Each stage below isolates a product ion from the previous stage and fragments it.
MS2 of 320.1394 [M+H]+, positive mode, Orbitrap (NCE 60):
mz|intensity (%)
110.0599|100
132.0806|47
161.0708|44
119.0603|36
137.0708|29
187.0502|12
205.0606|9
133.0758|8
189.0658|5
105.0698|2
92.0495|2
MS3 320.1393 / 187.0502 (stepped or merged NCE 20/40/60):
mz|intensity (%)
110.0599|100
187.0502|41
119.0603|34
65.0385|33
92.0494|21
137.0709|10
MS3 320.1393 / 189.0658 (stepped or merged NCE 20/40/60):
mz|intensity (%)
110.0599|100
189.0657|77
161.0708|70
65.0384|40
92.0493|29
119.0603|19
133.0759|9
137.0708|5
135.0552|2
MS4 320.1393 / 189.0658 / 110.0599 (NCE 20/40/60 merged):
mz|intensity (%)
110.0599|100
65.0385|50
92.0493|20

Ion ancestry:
C19H18N3O2+, minus C9H11N gives C10H7N2O2+
C19H18N3O2+, minus C9H9N gives C10H9N2O2+
1. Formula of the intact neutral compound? C19H17N3O2
2. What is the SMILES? Cc1ccc2ncc(C(=O)N3CCc4ccccc4C3)c(=O)n2c1
